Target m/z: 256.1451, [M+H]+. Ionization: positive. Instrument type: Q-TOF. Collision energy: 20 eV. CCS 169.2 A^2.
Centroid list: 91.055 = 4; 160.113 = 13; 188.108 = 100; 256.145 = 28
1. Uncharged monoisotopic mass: 255.1372
2. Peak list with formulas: 188.108 C12H14NO+, 160.113 C11H14N+, 91.055 C7H7+
3. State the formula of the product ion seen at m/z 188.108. C12H14NO+
4. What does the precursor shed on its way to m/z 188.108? C3H4N2
5. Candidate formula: C15H17N3O
6. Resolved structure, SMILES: O=C(c1ccc(Cn2ccnc2)cc1)N1CCCC1
7. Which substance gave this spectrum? 1-{[4-(pyrrolidine-1-carbonyl)phenyl]methyl}-1H-imidazole
